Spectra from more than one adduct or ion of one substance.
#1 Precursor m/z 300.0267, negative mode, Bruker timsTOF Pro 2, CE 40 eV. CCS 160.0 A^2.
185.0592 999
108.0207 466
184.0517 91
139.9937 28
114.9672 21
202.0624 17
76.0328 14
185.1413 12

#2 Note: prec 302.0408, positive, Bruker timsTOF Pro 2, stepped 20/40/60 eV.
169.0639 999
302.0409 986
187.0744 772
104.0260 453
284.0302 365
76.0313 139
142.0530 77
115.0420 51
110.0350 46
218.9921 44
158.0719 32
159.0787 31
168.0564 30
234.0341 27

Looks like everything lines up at 301.0340 from 300.0267 as [M-H]-, 301.0335 from 302.0408 as [M+H]+ neutral.
Q: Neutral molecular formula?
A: C11H9F2N3O3S
Q: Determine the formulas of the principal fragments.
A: from the [M-H]- precursor, 185.0592 C10H7N3O-, 184.0517 C10H6N3O-, 108.0207 C4H2N3O-
Q: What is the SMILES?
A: O=C(Nc1cc[nH]n1)c1ccc(S(=O)(=O)C(F)F)cc1
